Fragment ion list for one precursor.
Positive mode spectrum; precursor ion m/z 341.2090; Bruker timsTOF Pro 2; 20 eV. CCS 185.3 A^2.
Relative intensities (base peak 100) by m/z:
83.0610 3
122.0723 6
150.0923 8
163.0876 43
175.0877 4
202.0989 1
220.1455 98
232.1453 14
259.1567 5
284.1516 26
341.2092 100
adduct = [M+H]+
neutral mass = 340.2012
precursor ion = C18H25N6O+
formula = C18H24N6O
rdbe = 10
groups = lactam; aniline nitrogen; imidazole; pyrimidine
smiles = Cc1cc(NCC2CCC(=O)N(C3CC3)C2c2nccn2C)ncn1
name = (5R,6S)-1-cyclopropyl-6-(1-methyl-1H-imidazol-2-yl)-5-{[(6-methylpyrimidin-4-yl)amino]methyl}piperidin-2-one
